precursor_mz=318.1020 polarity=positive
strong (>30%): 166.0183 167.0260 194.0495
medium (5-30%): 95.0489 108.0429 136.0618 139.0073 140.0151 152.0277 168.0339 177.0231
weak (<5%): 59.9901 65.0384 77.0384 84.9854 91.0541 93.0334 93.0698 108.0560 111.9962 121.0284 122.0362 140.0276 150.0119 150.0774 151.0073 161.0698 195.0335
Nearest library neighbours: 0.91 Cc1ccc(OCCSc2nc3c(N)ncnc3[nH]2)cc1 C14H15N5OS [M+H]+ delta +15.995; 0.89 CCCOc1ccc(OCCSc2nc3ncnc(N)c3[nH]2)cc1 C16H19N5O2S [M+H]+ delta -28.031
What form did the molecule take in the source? [M+H]+
State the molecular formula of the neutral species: C14H15N5O2S
What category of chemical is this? Imidazopyrimidines
Molecular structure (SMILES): COc1ccccc1OCCSc1nc2ncnc(N)c2[nH]1
MS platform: Orbitrap ID-X
Which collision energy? NCE 60%
